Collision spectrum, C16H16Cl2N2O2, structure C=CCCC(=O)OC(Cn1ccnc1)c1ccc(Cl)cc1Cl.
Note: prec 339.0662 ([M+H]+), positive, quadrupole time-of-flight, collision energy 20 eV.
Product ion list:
strong (>30%): 339.0664 271.0295 170.9772 83.0493
medium (5-30%): 239.0139
weak (<5%): 158.9771 69.0447
